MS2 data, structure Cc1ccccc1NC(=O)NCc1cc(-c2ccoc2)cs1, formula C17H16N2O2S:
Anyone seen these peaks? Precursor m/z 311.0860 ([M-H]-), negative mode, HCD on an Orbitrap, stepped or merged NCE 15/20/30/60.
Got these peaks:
41.9980 = 2
44.9977 = 2
106.0656 = 100
149.0059 = 11
204.0114 = 26
311.0849 = 17
